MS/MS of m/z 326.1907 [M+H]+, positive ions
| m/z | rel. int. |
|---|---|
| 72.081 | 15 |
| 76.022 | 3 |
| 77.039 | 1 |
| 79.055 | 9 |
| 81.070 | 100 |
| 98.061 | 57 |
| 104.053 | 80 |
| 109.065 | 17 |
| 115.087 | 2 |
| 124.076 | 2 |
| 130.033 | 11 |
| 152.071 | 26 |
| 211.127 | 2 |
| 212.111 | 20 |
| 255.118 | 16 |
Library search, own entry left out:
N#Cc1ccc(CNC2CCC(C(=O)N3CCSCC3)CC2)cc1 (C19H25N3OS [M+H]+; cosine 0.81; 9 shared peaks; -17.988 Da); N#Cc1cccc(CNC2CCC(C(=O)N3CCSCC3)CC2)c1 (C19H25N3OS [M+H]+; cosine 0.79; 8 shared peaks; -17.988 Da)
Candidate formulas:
C13H28FN3O3S (-0.4 ppm), C15H32ClNO2S (-2.5 ppm), C16H27N3O2S (+3.2 ppm); 25 CHNOPSFCl formulas within 10 ppm
Give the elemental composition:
C16H27N3O2S
From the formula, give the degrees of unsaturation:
5
List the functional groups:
amide, urea, thioether, pyrrolidine
Please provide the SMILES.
O=C(NC1CCC(C(=O)N2CCSCC2)CC1)N1CCCC1
Instrument:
Bruker timsTOF Pro 2
CE:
40 eV
Collision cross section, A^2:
180.3
